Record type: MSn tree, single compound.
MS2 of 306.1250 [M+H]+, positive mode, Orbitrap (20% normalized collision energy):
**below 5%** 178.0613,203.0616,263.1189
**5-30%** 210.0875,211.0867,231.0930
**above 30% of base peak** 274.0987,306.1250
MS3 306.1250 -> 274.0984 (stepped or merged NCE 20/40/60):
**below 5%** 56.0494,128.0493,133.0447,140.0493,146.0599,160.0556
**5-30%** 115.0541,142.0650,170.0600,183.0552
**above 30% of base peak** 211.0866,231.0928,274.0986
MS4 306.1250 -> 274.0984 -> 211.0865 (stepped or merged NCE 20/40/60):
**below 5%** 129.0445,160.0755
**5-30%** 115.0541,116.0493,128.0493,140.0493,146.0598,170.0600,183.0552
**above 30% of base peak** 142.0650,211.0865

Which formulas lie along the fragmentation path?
C15H17FN3O3+ -(CH4O)-> C14H13FN3O2+ -(CH2FNO)-> C13H11N2O+
{"formula": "C15H16FN3O3", "smiles": "COCCN1CC2=C(C1=O)C(c1ccccc1F)NC(=O)N2"}
